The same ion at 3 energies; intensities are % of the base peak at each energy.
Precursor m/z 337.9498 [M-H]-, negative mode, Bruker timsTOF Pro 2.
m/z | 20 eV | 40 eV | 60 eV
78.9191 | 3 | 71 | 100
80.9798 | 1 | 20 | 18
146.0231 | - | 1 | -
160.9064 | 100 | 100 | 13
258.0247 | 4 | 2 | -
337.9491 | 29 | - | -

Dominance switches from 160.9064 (C4H2BrS-) to 78.9191 (Br-) across the collision energy range.
FORMULA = C13H10BrNO3S
SMILES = O=C(Nc1ccc2c(c1)OCCO2)c1ccc(Br)s1
